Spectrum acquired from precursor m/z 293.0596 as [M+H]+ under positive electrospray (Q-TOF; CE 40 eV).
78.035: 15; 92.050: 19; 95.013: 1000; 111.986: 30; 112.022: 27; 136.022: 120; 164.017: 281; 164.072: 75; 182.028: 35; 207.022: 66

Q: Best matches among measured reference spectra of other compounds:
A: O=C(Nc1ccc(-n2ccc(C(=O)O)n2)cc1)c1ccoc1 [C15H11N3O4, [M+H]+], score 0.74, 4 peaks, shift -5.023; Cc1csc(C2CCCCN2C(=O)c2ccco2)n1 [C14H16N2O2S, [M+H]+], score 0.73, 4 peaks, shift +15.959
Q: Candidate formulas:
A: C13H12N2O4S (+1.9 ppm), C11H14F2N2OS2 (+2.6 ppm), C16H11F3S (-3.5 ppm); 63 CHNOPSFCl formulas within 10 ppm
Q: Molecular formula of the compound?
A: C13H12N2O4S
Q: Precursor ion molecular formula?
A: C13H13N2O4S+
Q: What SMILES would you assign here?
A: N1(C(=O)c2ccco2)CCCC1c1nc(C(=O)O)cs1
